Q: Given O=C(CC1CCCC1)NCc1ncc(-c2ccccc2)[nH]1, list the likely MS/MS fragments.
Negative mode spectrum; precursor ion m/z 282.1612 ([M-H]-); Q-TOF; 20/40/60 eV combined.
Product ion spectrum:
intense (over 30%) at m/z 126.093, 282.162.
moderate (5 to 30%) at m/z 143.062, 172.088.
faint (up to 5%) at m/z 156.070.
Ion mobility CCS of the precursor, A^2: 178.0
